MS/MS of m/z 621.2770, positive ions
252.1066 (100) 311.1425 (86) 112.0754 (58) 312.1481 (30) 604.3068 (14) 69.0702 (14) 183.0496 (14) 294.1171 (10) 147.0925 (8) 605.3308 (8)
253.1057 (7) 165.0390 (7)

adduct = [2M+H]+
formula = C15H22N2O3S
smiles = c1cc(S(=O)(=O)NC2(CC(N)=O)CCC2)ccc1C(C)C
name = 2-{1-[4-(propan-2-yl)benzenesulfonamido]cyclobutyl}acetamide
instrument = Bruker timsTOF Pro 2
collision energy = 20/40/60 eV combined
ccs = 232.5
